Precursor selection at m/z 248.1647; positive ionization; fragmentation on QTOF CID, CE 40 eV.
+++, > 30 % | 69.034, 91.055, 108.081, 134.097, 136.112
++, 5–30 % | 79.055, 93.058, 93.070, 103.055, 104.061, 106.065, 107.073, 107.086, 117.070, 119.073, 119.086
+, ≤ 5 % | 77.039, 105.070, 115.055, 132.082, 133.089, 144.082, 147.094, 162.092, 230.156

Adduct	[M+H]+
Precursor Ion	C15H22NO2+
Diagnostic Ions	91.055 = benzyl/tropylium
Formula	C15H21NO2
Smiles	CCc1cc(NC(=O)CC2CCOC2)ccc1C
